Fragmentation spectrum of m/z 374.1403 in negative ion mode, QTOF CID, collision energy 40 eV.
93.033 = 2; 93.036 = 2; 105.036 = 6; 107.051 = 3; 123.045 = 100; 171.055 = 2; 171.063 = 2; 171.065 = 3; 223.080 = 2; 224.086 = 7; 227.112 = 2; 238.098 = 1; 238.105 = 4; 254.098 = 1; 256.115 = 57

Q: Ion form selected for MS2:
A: [M+HCOO]-
Q: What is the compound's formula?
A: C19H20FNO3
Q: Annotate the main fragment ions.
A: 256.115 C16H15FNO-, 238.105 C16H13FN-, 224.086 C15H11FN-, 123.045 C7H7O2-
Q: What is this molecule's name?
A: N-[1-(4-fluorophenyl)cyclopropyl]-2-[3-(hydroxymethyl)phenoxy]propanamide
Q: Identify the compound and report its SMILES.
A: CC(Oc1cccc(CO)c1)C(=O)NC1(c2ccc(F)cc2)CC1
